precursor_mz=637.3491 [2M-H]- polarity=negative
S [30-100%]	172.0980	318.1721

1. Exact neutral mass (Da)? 319.1784
2. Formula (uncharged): C18H25NO4
3. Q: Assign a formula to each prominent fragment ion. 318.1721 C18H24NO4-; 172.0980 C8H14NO3-
4. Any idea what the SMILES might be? Cc1ccc(C)c(CC(=O)N(CCC(=O)O)C2CCOCC2)c1
5. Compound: 3-[2-(2,5-dimethylphenyl)-N-(oxan-4-yl)acetamido]propanoic acid
6. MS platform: Bruker timsTOF Pro 2
7. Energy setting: stepped 20/40/60 eV
8. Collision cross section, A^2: 255.2
